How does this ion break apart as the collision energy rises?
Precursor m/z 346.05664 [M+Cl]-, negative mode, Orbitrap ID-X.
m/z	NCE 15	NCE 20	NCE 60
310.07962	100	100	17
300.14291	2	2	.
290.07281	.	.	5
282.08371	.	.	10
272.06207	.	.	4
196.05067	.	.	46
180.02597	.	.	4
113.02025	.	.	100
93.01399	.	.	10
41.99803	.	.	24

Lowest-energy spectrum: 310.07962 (C17H10F2N3O-) on top. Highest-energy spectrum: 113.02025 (C6H3F2-) on top.
1. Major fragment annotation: 310.07962 C17H10F2N3O-; 196.05067 C11H6N3O-; 113.02025 C6H3F2-; 93.01399 C6H2F-; 41.99803 CNO-
2. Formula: C17H11F2N3O
3. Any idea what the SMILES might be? O=C(Nc1cnc(-c2ccccc2)nc1)c1ccc(F)c(F)c1
